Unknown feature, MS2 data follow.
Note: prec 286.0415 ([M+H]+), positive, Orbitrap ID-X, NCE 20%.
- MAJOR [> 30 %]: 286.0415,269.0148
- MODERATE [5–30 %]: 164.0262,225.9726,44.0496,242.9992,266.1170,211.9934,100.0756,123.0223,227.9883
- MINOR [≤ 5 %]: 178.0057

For [M+H]+ the neutral molecule weighs 286.0415 - 1.0073 = 285.0342.
Mass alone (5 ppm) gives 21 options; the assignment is C11H12ClN3O2S, error +1.2 ppm, RDBE 7.
Going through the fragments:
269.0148 C11H10ClN2O2S+, loss of ammonia (H3N)
242.9992 C9H8ClN2O2S+, loss of C2H5N
227.9883 C9H7ClNO2S+, loss of C2H6N2
225.9726 C9H5ClNO2S+, loss of C2H8N2
164.0262 C9H7ClN+, loss of C2H6N2O2S
123.0223 C2H7N2O2S+, loss of C9H6ClN
44.0496 C2H6N+, loss of C9H7ClN2O2S
Product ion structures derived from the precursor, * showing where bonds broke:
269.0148 *CCNS(=O)(=O)c1ccc(Cl)c2ccncc12
242.9992 *NS(=O)(=O)c1ccc(Cl)c2ccncc12
227.9883 *S(=O)(=O)c1ccc(Cl)c2ccncc12
225.9726 *S(=O)(=O)c1ccc(Cl)c2ccncc12
Annotation: NCCNS(=O)(=O)c1ccc(Cl)c2ccncc12, C11H12ClN3O2S
Class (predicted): Organoheterocyclic compounds > Isoquinolines and derivatives
